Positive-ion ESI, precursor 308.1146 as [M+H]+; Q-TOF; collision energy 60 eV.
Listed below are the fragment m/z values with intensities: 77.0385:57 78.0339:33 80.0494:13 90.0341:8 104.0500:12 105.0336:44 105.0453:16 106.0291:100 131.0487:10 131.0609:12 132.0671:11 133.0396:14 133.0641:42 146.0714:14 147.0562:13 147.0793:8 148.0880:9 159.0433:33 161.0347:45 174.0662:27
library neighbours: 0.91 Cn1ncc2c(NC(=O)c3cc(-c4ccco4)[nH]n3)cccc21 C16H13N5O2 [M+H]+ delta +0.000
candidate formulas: C16H13N5O2 (+1.3 ppm), C10H15F2N5O4 (-6.1 ppm), C8H18ClN9S (-6.9 ppm), C10H21ClF3N3S (-7.7 ppm), C10H18ClN5O4 (+8.4 ppm); 40 CHNOPSFCl formulas within 10 ppm
formula: C16H13N5O2
precursor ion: C16H14N5O2+
diagnostic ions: 77.0385 = phenyl
rdbe: 13
smiles: Cn1ncc2ccc(NC(=O)c3cc(-c4ccco4)[nH]n3)cc21
